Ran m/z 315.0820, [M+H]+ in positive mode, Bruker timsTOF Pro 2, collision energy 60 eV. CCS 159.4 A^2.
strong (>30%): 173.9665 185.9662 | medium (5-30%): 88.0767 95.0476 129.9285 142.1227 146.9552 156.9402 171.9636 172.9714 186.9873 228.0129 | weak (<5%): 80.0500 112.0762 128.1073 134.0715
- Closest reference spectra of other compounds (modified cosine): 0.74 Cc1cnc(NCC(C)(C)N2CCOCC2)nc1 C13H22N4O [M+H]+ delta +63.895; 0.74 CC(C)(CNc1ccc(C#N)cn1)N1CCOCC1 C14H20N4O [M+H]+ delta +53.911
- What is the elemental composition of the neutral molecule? C12H19BrN4O
- Fragment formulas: 185.9662 C5H5BrN3+, 173.9665 C4H5BrN3+, 156.9402 C4H2BrN2+
- Connectivity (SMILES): C1CN(C(C)(C)CNc2ncncc2Br)CCO1
